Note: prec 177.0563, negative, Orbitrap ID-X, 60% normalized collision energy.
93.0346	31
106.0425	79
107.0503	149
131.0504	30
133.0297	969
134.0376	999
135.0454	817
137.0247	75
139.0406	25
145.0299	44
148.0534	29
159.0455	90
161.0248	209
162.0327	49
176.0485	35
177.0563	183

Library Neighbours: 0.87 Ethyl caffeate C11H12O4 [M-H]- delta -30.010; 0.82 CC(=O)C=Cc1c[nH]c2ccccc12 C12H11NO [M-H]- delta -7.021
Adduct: [M-H]-
Formula: C10H10O3
Smiles: CC(=O)C=Cc1ccc(O)c(O)c1
Name: Osmundacetone
Main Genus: Inonotus
